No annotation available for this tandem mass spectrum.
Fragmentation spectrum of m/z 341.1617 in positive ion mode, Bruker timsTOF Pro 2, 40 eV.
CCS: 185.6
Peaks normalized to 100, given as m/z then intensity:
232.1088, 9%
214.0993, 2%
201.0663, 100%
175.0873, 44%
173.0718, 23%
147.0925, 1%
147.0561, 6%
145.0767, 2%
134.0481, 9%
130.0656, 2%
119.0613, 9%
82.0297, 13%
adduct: [M+H]+
formula: C18H20N4O3
smiles: CCc1nocc1CN(C)C(=O)c1ccc2[nH]c(=O)n(C3CC3)c2c1
